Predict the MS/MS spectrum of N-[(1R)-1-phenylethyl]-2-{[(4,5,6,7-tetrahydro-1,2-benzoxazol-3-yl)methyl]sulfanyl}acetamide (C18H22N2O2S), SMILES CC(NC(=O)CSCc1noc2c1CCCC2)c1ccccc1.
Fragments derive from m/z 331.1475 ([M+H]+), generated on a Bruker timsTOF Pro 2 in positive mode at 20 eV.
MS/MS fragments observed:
msms = [(105.071,36,"C8H9+"),(182.064,17,"C9H12NOS+"),(210.059,100,"C10H12NO2S+"),(227.086,53),(331.149,9,"C18H23N2O2S+")]
CCS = 184.1
